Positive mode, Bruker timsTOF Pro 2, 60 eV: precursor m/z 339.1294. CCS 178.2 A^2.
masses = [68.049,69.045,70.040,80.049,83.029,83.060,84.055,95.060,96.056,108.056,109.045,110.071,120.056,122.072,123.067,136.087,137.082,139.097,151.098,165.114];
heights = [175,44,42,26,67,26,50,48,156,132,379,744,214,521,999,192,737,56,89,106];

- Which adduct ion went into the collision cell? [M+H]+
- Which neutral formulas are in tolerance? C15H19FN4O2S (+2.5 ppm), C7H15F5N8O2 (-5.0 ppm), C14H24Cl2F4 (+8.9 ppm), C13H27N2O2PS2 (-9.0 ppm); 72 CHNOPSFCl formulas within 10 ppm
- Top-ranked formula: C15H19FN4O2S
- Fragment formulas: 137.082 C6H9N4+, 123.067 C5H7N4+, 122.072 C6H8N3+, 110.071 C5H8N3+, 109.045 C7H6F+
- Key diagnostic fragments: 109.045 = fluorobenzyl
- What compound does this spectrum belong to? N-[(5-cyclobutyl-4-methyl-4H-1,2,4-triazol-3-yl)methyl]-3-fluoro-2-methylbenzene-1-sulfonamide
- Top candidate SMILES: C1CCC1c1nnc(CNS(=O)(=O)c2cccc(F)c2C)n1C
